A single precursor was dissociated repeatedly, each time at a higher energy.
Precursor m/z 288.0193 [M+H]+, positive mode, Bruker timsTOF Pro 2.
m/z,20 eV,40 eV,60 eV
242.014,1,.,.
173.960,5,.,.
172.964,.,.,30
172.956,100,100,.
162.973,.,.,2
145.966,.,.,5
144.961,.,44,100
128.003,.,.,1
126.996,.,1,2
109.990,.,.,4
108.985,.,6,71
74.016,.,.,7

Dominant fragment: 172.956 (C7H3Cl2O+) at low energy, 144.961 (C6H3Cl2+) at high energy.
1. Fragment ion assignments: 172.956 C7H3Cl2O+, 144.961 C6H3Cl2+, 108.985 C6H2Cl+
2. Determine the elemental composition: C12H11Cl2NO3
3. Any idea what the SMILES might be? O=C(O)CN(C(=O)c1cc(Cl)ccc1Cl)C1CC1
